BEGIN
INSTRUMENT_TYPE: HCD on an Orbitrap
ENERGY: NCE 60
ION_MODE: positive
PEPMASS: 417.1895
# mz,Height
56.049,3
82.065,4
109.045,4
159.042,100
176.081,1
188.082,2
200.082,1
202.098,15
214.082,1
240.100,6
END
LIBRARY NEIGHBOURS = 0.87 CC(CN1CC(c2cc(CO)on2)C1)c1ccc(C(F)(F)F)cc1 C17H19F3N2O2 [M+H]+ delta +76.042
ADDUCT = [M+H]+
FORMULA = C22H23F3N4O
PRECURSOR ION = C22H24F3N4O+
FRAGMENTS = 240.100 C13H13F3N+, 202.098 C11H12N3O+, 159.042 C8H6F3+, 109.045 C7H6F+, 82.065 C5H8N+
SMILES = Cn1nc(C2CCN(Cc3cccc(C(F)(F)F)c3)CC2)n(-c2ccccc2)c1=O
